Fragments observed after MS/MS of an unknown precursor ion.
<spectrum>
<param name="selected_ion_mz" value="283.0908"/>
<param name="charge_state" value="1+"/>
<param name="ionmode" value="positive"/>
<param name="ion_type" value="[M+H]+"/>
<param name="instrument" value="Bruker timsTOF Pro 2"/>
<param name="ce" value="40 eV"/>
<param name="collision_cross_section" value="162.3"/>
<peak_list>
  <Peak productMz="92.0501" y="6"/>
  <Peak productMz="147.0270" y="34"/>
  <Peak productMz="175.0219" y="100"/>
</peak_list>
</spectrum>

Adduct [M+H]+ -> M = 283.0908 - 1.0073 = 282.0835 Da
Taking C16H14N2OS from the 37 candidates at 10 ppm (+3.0 ppm error, RDBE 11).
Taking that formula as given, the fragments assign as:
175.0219 C10H7OS+, loss of C6H8N2
147.0270 C9H7S+, loss of C7H8N2O
92.0501 C6H6N+, loss of C10H9NOS
Portions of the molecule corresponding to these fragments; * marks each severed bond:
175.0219 *C(=O)c1sc2ccccc2c1C
147.0270 *c1sc2ccccc2c1C
92.0501 *c1ncccc1C
Assigned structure Cc1cccnc1NC(=O)c1sc2ccccc2c1C; molecular formula C16H14N2OS.
Isomers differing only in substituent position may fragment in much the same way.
